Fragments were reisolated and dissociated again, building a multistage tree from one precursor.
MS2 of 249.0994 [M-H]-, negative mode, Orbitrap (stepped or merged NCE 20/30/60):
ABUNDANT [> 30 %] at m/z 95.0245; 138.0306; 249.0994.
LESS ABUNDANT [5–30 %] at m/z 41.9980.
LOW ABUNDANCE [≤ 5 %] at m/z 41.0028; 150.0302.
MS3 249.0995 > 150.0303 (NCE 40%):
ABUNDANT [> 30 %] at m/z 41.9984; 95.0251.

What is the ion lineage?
C11H13N4O3- -(C5H9NO)-> C6H4N3O2-
Neutral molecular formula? C11H14N4O3. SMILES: CN1CCC(CNC(=O)c2cc(=O)[nH]cn2)C1=O.
